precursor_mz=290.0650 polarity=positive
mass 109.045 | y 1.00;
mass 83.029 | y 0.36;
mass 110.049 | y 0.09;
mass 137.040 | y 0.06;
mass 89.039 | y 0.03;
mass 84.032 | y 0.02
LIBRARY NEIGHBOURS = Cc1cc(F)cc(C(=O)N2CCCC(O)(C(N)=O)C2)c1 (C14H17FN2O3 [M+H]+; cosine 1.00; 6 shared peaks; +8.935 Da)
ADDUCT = [M+H-NH3]+
FORMULA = C15H15FN2O2S
DIAGNOSTIC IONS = 109.045 = fluorobenzyl
SMILES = Cc1ccc(F)cc1C(=O)Nc1sc(C)c(C)c1C(N)=O
INSTRUMENT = Bruker timsTOF Pro 2
COLLISION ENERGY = 60 eV
CCS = 161.8
